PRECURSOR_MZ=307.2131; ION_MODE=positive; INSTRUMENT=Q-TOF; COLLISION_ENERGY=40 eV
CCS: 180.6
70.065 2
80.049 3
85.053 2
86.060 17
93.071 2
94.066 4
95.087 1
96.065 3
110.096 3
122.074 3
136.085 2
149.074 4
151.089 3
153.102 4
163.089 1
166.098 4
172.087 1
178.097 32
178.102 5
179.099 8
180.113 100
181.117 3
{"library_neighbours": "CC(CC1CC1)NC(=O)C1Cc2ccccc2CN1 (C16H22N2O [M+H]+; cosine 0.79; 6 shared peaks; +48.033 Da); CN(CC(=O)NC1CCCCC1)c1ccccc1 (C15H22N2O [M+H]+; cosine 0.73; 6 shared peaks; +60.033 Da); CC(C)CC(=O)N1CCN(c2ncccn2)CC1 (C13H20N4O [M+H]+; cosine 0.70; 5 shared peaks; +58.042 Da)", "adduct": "[M+H]+", "formula": "C16H26N4O2", "name": "1-[({[2-(morpholin-4-yl)pyrimidin-5-yl]methyl}amino)methyl]cyclohexan-1-ol", "smiles": "O1CCN(c2ncc(CNCC3(O)CCCCC3)cn2)CC1"}
